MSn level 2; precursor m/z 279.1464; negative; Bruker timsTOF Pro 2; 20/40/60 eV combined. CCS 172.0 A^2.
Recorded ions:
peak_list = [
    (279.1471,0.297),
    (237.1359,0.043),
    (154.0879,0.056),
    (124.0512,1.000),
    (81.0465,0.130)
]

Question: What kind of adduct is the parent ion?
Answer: [M-H]-
Question: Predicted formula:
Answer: C13H20N4O3
Question: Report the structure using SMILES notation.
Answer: CC(=O)NC(CC(C)C)C(=O)Nc1cc(C)[nH]c(=O)n1
